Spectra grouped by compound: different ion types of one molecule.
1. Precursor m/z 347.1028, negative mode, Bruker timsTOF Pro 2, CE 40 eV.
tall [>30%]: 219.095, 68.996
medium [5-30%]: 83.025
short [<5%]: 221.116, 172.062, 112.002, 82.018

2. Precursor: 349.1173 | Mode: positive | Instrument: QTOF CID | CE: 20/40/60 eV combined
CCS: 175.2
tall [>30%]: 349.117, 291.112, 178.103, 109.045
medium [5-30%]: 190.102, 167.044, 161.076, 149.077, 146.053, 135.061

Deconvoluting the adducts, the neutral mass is 348.1101 from 347.1028 as [M-H]-; 348.1100 from 349.1173 as [M+H]+.
Question: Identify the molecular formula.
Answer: C15H16F4N2O3
Question: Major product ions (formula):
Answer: from the [M-H]- precursor, 219.095 C9H13F2N2O2-, 68.996 CF3-
Question: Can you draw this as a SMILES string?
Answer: C(=O)(NC1CN(C(=O)CO)CCC1c1ccc(F)cc1)C(F)(F)F
